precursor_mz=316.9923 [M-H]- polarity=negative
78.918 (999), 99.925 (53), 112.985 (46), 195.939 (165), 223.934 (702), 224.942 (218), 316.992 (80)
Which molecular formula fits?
C14H11BrN2O2
Fragment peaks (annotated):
224.942 C8H4BrNO2-; 223.934 C8H3BrNO2-; 78.918 Br-
Peaks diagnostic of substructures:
78.918 = bromide
Molecule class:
Organoheterocyclic compounds > Indoles and derivatives > Indolines
Assigned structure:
O=C1Nc2ccc(Br)cc2C1(O)Cc1ccccn1
MS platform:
Orbitrap ID-X
CE:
merged NCE 20/30/60
